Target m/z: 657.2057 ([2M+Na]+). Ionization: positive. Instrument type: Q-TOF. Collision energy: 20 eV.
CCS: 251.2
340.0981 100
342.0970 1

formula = C17H19NO3S
fragments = 340.0981 C17H19NNaO3S+
